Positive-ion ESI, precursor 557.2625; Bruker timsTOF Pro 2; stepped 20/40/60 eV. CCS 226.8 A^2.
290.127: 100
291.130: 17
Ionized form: [2M+Na]+
Q: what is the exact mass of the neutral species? 267.1372
What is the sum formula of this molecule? C16H17N3O
Label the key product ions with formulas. 290.127 C16H17N3NaO+
